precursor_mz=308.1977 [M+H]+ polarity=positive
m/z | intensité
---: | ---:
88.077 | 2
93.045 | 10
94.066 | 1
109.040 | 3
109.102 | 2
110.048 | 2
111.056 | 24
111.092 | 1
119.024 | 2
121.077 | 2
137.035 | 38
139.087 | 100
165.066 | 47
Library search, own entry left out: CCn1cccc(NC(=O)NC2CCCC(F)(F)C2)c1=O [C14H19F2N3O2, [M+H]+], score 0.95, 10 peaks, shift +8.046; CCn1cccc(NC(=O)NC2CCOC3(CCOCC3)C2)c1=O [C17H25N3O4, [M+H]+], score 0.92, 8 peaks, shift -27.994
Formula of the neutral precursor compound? C16H25N3O3
Identity: 1-(1-ethyl-2-oxo-1,2-dihydropyridin-3-yl)-3-(2,2,5,5-tetramethyloxolan-3-yl)urea
Compound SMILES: CCn1cccc(NC(=O)NC2CC(C)(C)OC2(C)C)c1=O
Instrument: Bruker timsTOF Pro 2
CE: 40 eV
Collision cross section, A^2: 179.3
